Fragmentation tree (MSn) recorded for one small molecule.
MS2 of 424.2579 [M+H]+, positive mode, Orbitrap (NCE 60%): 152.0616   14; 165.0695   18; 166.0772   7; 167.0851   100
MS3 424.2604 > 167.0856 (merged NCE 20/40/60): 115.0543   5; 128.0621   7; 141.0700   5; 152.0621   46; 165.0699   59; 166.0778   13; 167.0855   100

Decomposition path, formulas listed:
C25H34N3O3+ -(C12H23N3O3)-> C13H11+
Formula: C25H33N3O3
Smiles: CCC(C)C(NC(=O)N1CCN(C(c2ccccc2)c2ccccc2)CC1)C(=O)OC
